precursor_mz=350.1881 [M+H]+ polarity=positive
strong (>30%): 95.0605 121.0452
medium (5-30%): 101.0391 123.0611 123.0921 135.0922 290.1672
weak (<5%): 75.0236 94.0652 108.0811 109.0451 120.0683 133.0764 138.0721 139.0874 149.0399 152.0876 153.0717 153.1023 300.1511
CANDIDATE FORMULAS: C18H24FN3O3 (+1.9 ppm), C13H28ClN7S (-2.1 ppm), C16H21F2N7 (-5.2 ppm), C26H23N (-6.4 ppm); 39 CHNOPSFCl formulas within 10 ppm
FORMULA: C18H24FN3O3
PRECURSOR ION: C18H25FN3O3+
FRAGMENTS: 290.1672 C16H21FN3O+, 149.0399 C9H6FO+, 135.0922 C8H11N2+, 123.0921 C7H11N2+, 123.0611 C8H8F+, 121.0452 C8H6F+, 101.0391 C8H5+, 95.0605 C5H7N2+
SMILES: COC(C)(C(=O)NCC(CO)Cc1cnn(C)c1)c1ccccc1F
INSTRUMENT: Bruker timsTOF Pro 2
COLLISION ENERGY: 40 eV
CCS: 179.2
